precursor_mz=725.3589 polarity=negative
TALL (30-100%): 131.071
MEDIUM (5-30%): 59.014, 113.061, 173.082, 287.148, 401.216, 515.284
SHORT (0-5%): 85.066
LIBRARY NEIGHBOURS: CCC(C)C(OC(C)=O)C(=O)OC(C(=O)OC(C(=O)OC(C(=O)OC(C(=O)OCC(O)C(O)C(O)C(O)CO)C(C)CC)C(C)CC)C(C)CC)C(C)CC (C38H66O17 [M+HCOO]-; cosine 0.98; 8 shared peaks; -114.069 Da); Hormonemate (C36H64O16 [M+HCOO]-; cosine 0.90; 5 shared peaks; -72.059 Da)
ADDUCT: [M+HCOO]-
NEUTRAL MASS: 680.3619
FORMULA: C32H56O15
FRAGMENTS: 401.216 C20H33O8-; 173.082 C8H13O4-; 131.071 C6H11O3-; 113.061 C6H9O2-; 59.014 C2H3O2-
SMILES: CCC(C)C(OC(C)=O)C(=O)OC(C(=O)OC(C(=O)OC(C(=O)OCC(O)C(O)C(O)C(O)CO)C(C)CC)C(C)CC)C(C)CC
INSTRUMENT: Orbitrap ID-X
COLLISION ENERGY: merged NCE 15/20/60
